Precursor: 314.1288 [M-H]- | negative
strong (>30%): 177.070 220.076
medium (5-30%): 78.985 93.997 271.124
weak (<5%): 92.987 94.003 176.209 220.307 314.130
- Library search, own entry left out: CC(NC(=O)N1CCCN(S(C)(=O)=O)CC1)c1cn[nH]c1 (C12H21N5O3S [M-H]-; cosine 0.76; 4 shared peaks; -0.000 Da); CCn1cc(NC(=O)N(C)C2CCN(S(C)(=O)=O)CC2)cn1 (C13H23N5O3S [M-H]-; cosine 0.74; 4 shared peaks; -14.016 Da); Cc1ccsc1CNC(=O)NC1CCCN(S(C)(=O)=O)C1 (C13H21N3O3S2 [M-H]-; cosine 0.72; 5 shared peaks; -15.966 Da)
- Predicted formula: C12H21N5O3S
- Predicted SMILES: Cc1[nH]ncc1CNC(=O)N1CCCN(S(C)(=O)=O)CC1
- Instrument: Bruker timsTOF Pro 2
- Energy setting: 20/40/60 eV combined
- Collision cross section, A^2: 164.8
